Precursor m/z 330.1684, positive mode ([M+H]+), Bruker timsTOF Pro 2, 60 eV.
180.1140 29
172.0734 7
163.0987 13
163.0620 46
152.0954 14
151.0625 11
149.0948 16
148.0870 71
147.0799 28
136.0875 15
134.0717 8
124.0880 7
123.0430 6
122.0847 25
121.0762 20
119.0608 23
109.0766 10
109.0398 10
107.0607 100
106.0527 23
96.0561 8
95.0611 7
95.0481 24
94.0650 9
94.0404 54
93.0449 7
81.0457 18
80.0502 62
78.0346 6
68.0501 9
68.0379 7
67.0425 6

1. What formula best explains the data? C15H19N7O2
2. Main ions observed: 180.1140 C9H14N3O+; 163.0620 C7H7N4O+; 148.0870 C8H10N3+; 107.0607 C6H7N2+; 106.0527 C6H6N2+
3. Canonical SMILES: COCc1nc(C)cc(N(C)Cc2nnc3c(=O)n(C)ccn23)n1
